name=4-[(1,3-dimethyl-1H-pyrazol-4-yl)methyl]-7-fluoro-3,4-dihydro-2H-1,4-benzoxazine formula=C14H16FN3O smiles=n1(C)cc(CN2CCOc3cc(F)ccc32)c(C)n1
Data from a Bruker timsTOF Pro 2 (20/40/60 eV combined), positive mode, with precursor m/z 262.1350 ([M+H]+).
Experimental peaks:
68.050 279
69.057 102
82.066 124
97.076 70
109.077 999
138.036 67
166.067 151
262.136 709
Collision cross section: 161.9
